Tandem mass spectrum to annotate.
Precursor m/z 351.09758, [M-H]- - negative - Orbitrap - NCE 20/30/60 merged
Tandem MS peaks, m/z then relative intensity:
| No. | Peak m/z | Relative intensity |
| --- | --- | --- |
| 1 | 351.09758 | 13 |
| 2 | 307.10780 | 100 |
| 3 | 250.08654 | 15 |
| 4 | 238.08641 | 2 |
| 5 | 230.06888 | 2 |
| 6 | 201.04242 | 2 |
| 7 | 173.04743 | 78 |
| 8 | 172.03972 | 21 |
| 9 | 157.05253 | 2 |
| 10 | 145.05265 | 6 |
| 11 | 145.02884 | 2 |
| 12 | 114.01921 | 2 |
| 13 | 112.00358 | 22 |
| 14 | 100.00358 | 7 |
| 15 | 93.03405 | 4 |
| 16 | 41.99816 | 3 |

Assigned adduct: [M-H]-. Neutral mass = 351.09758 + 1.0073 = 352.1049 Da.
There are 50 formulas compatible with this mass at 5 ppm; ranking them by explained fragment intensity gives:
C17H18F2N2O2S -2.4 ppm, 100%
C8H20F3N6O2PS -2.7 ppm, 100%
C19H16N2O5 -3.0 ppm, 100%
C10H18FN6O5P -3.3 ppm, 92%
Coverage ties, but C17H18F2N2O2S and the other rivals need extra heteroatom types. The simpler C19H16N2O5 is right (-3.0 ppm; RDBE 13).
Formulas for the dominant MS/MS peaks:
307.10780 C18H15N2O3-, loss of carbon dioxide (CO2)
250.08654 C16H12NO2-, loss of C3H3NO3
173.04743 C10H7NO2-, loss of C9H8NO3
172.03972 C10H6NO2-, loss of C9H9NO3
145.05265 C9H7NO-, loss of C10H8NO4
100.00358 C3H2NO3-, loss of C16H13NO2
93.03405 C6H5O-, loss of C13H10N2O4
Q: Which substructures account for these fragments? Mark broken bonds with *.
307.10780 *CNC(=O)c1nc(C)c2cc(Oc3ccccc3)ccc2c1O
250.08654 *c1nc(C)c2cc(Oc3ccccc3)ccc2c1O
173.04743 *Oc1ccc2c(O)c(*)nc(C)c2c1
172.03972 *Oc1ccc2c(O)c(*)nc(C)c2c1
Assigned: Roxadustat / C19H16N2O5 / Cc1nc(C(=O)NCC(=O)O)c(O)c2ccc(Oc3ccccc3)cc12
